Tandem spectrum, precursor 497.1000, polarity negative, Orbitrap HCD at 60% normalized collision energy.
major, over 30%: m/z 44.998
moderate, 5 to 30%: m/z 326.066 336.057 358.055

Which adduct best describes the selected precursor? [M+HCOO]-
Anyone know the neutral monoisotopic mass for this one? 452.1018
Any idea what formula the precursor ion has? C22H20F3N2O6S-
Ion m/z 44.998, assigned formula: CHO2-
Determine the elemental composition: C21H19F3N2O4S
What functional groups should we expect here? ester, sulfone, benzene ring, pyrazole, trifluoromethyl
Please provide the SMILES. CCOC(=O)Cn1nc(C(F)(F)F)cc1-c1ccc(-c2cccc(S(C)(=O)=O)c2)cc1
Proper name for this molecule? Rovazolac
